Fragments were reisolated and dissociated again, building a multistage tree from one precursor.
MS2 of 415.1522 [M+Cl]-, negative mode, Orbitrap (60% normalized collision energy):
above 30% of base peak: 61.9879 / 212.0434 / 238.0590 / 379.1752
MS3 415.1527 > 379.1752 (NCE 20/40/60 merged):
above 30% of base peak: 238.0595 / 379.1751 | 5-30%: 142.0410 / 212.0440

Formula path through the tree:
C19H23ClF3N4O- -(ClH)-> C19H22F3N4O-
Determine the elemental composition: C19H23F3N4O
Top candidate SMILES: FC(F)(F)c1nc(NC2CCN(CC3CCCO3)CC2)c2ccccc2n1
